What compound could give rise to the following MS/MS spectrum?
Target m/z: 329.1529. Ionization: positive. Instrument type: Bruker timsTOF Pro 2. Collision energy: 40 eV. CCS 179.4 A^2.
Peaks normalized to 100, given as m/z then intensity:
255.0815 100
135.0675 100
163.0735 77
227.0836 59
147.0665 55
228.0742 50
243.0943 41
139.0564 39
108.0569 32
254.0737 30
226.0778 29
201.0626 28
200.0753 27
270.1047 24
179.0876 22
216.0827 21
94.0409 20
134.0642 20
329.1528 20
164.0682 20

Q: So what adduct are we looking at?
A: [M+H]+
Q: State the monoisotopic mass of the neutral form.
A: 328.1448
Q: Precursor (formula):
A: C16H18FN6O+
Q: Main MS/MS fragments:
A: 255.0815 C12H8FN6+, 179.0876 C11H12FO+, 139.0564 C8H8FO+
Q: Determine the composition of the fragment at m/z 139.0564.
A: C8H8FO+
Q: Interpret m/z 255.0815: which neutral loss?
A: C4H10O
Q: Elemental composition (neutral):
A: C16H17FN6O
Q: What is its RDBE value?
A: 11
Q: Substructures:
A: methoxy; aniline nitrogen; benzene ring; pyrrolidine; pyrimidine; aryl fluoride
Q: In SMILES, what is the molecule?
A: COc1ccc(C2CCN(c3ncnc4c3nnn4C)C2)cc1F
